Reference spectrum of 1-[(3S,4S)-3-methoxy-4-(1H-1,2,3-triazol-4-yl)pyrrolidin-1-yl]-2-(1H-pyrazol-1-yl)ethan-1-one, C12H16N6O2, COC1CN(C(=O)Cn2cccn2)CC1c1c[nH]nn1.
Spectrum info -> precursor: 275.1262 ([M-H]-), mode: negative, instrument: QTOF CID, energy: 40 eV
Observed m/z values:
strong (>30%): 135.067 [C6H7N4-] 167.094 [C7H11N4O-]
medium (5-30%): 107.049 108.057 [C5H6N3-]
weak (<5%): 81.044 [C4H5N2-]
CCS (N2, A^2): 183.1
